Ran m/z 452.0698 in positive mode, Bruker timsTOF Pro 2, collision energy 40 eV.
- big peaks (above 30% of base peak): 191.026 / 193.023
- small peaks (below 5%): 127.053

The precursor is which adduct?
[M+Na]+
Neutral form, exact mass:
429.0802
Formula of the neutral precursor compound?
C22H20ClNO4S
Enter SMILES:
O=C(c1ccccc1)N(Cc1ccc(-c2ccc(Cl)cc2)o1)C1CCS(=O)(=O)C1
